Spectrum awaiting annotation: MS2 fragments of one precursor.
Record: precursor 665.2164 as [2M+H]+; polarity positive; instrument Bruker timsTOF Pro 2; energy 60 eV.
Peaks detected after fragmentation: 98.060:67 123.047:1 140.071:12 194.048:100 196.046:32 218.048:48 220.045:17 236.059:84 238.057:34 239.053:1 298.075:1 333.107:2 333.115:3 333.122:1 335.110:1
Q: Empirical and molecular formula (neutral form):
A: C16H17ClN4O2
Q: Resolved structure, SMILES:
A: O=C(CC1CCCC(=O)N1)Nc1ccn(-c2ccc(Cl)cc2)n1
Q: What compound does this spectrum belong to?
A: N-[1-(4-chlorophenyl)-1H-pyrazol-3-yl]-2-(6-oxopiperidin-2-yl)acetamide
